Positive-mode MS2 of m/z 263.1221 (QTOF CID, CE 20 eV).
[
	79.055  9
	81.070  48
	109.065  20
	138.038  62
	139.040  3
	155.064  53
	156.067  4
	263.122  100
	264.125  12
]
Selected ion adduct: [M+H]+. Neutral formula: C14H18N2OS. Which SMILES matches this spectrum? O=C(NCc1nc(C2CC2)cs1)C1CC1C1CC1.
